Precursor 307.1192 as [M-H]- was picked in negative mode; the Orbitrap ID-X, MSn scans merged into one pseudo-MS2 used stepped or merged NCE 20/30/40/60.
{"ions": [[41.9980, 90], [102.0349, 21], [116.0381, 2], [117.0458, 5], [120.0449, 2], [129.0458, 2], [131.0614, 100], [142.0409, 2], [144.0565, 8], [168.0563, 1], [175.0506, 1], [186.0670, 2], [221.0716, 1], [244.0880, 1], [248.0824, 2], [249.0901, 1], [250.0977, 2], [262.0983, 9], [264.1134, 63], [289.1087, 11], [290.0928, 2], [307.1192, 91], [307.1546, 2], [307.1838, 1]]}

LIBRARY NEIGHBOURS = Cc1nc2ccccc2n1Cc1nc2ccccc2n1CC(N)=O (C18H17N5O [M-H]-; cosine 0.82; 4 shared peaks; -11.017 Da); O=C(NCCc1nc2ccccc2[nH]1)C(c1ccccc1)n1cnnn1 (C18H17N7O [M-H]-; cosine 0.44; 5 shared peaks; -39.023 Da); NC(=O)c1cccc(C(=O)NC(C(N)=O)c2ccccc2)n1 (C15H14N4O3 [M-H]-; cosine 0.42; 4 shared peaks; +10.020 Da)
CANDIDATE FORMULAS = C9H20N6O4S (-0.6 ppm), C17H24OS2 (-1.2 ppm), C16H20O6 (+1.6 ppm), C17H16N4O2 (-2.8 ppm), C10H21FN6S2 (+3.8 ppm); 20 CHNOPSFCl formulas within 5 ppm
FORMULA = C17H16N4O2
SMILES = NC(=O)Cn1c(CNC(=O)c2ccccc2)nc2ccccc21
